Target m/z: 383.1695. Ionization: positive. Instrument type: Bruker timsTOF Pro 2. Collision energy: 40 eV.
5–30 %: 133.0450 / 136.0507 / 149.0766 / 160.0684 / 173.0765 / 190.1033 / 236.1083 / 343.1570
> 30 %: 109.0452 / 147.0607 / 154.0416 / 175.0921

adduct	[M+H]+
formula	C18H21F3N4O2
smiles	Cn1ncc(NC(=O)N2CCC(CO)(Cc3ccc(F)cc3)C2)c1C(F)F
